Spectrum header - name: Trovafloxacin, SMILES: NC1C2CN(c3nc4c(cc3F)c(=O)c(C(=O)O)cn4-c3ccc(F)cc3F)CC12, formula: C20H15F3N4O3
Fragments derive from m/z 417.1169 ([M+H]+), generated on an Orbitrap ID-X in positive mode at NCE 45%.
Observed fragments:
- 304.070 9 <C15H9F3N3O+>
- 330.048 53 <C16H7F3N3O2+>
- 348.058 100 <C19H8F2N3O2+>
